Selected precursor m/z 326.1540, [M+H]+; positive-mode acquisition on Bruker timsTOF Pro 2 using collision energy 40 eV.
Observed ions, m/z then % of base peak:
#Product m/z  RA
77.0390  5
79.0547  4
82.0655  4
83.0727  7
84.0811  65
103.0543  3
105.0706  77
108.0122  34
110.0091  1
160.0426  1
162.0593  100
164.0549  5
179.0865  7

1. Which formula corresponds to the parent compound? C15H23N3O3S
2. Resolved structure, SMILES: Cc1ccccc1CNC(=O)NC1CCN(S(C)(=O)=O)CC1
